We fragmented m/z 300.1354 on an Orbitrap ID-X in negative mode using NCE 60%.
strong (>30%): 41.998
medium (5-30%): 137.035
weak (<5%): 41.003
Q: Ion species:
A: [M-H]-
Q: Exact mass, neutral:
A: 301.1426
Q: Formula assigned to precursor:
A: C16H18N3O3-
Q: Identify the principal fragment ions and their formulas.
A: 137.035 C6H5N2O2-; 41.998 CNO-
Q: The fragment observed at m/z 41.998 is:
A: CNO-
Q: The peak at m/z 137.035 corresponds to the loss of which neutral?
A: C10H13NO
Q: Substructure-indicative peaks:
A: 41.998 = cyanate
Q: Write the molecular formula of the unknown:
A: C16H19N3O3
Q: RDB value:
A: 9
Q: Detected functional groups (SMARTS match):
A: alcohol, tertiary amine, benzene ring, pyrrolidine, pyrimidine
Q: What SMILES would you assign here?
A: O=c1cc(C2CCN(CC(O)c3ccccc3)C2)[nH]c(=O)[nH]1
